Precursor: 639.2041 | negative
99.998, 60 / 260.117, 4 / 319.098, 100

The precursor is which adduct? [2M-H]-
Which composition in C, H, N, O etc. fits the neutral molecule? C13H16N6O2S
Can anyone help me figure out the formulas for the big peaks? 99.998 C2H2N3S-
Compound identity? 1-{[2-(morpholin-4-yl)pyridin-3-yl]methyl}-3-(1,3,4-thiadiazol-2-yl)urea
Assigned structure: O=C(NCc1cccnc1N1CCOCC1)Nc1nncs1
MS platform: Bruker timsTOF Pro 2
Which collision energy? 40 eV
CCS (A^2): 252.4
